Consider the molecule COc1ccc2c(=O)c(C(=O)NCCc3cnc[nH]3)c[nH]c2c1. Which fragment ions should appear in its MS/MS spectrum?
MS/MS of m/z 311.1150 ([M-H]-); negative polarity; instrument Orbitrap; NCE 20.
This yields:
high (over 30%)	311.113 [C16H15N4O3-]
mid (5 to 30%)	174.055
low (up to 5%)	217.060 [C11H9N2O3-] 296.090 [C15H12N4O3-]
